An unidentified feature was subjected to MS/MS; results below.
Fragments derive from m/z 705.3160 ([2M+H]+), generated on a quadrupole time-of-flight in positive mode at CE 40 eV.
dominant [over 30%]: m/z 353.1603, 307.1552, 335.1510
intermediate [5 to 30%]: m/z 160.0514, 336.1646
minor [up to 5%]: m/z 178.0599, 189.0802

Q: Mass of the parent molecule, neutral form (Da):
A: 352.1535
Q: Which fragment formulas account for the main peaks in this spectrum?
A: 353.1603 C19H21N4O3+, 335.1510 C19H19N4O2+, 307.1552 C18H19N4O+, 160.0514 C8H6N3O+
Q: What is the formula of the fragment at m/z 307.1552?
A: C18H19N4O+
Q: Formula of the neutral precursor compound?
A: C19H20N4O3
Q: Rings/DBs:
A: 12
Q: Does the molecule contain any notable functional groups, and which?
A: carboxylic acid, amide, benzene ring
Q: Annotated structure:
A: c1cccc(C(CC)(CNC(=O)c2ccc3c(c2)nnn3C)C(=O)O)c1
Q: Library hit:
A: 2-{[(1-methyl-1H-1,2,3-benzotriazol-5-yl)formamido]methyl}-2-phenylbutanoic acid
